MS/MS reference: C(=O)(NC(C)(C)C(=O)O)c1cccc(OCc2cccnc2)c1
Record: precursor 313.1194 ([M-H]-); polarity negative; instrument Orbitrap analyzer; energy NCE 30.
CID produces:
92.027	6
106.030	4
162.093	20
176.072	100
177.080	13
184.077	4
190.088	57
269.130	10
313.121	36
